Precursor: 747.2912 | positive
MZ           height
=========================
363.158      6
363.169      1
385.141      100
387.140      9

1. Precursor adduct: [2M+Na]+
2. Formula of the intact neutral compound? C15H26N2O6S
3. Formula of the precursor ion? C30H52N4NaO12S2+
4. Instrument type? Bruker timsTOF Pro 2
5. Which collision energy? 40 eV
6. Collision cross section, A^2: 267.7
